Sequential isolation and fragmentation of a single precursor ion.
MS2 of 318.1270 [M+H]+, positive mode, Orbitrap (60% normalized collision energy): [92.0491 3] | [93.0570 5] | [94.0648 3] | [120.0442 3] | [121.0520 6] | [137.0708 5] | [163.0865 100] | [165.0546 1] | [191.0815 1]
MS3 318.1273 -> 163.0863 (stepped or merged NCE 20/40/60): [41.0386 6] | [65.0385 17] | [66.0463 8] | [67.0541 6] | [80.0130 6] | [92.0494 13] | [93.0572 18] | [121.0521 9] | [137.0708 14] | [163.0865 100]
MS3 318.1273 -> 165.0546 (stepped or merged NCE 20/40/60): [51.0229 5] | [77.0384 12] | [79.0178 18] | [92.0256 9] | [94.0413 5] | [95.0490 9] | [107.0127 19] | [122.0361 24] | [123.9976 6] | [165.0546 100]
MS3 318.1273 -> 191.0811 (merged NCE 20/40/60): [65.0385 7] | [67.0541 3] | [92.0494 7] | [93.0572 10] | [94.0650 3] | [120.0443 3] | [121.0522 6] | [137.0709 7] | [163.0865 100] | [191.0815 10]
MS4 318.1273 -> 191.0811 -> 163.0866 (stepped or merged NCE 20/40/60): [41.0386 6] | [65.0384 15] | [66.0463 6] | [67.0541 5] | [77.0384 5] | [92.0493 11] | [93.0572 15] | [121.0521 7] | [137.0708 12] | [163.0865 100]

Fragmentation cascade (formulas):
C16H20N3O2S+ -(C7H9NOS)-> C9H11N2O+
C16H20N3O2S+ -(C6H9NS)-> C10H11N2O2+ -(CO)-> C9H11N2O+
Neutral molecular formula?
C16H19N3O2S
Can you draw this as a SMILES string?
CC(C(=O)NCCc1cccs1)n1nc(C2CC2)ccc1=O
